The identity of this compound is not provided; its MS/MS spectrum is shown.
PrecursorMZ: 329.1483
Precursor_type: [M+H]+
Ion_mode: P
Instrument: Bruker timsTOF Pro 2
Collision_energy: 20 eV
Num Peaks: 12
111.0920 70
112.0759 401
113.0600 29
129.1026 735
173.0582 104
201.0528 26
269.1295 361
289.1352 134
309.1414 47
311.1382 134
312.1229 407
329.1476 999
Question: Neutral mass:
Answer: 328.1399
Question: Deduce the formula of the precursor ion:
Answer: C16H20F3N2O2+
Question: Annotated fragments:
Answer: 312.1229 C16H17F3NO2+; 129.1026 C6H13N2O+; 112.0759 C6H10NO+
Question: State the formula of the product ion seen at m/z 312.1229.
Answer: C16H17F3NO2+
Question: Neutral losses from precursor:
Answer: H3N (ammonia) to 312.1229
Question: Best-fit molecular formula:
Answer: C16H19F3N2O2
Question: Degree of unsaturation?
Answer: 7
Question: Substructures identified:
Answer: amide, lactam, benzene ring, trifluoromethyl
Question: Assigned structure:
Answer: CC1NC(=O)CCC1NC(=O)CCc1ccccc1C(F)(F)F
